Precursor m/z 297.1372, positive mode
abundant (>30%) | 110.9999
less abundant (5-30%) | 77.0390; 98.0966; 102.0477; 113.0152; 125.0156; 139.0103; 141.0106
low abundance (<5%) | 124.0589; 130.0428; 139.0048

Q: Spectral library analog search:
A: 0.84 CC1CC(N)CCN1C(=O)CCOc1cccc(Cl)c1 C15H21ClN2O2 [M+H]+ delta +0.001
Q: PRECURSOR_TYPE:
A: [M+H]+
Q: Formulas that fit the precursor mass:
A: C15H21ClN2O2 (+2.6 ppm), C10H21FN4O3S (-6.5 ppm), C11H25N2O3PS (-8.2 ppm), C12H21FO7 (+9.4 ppm); 29 CHNOPSFCl formulas within 10 ppm
Q: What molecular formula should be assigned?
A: C15H21ClN2O2
Q: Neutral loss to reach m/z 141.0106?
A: C8H16N2O
Q: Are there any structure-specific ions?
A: 125.0156 = chlorobenzyl, 77.0390 = phenyl
Q: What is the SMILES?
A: CC1CC(N)CCN1C(=O)CCOc1ccc(Cl)cc1
Q: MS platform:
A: Bruker timsTOF Pro 2
Q: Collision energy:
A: 60 eV
Q: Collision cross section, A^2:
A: 172.3
